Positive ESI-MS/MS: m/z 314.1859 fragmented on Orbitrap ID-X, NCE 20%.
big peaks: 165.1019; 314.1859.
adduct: [M+NH4]+
neutral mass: 296.1525
candidate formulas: C8H18F2N8O2 (0.0 ppm), C18H20N2O2 (-1.4 ppm), C13H21ClN6 (+1.5 ppm), C9H22FN6O2P (-1.7 ppm); 12 CHNOPSFCl formulas within 5 ppm
formula: C18H20N2O2
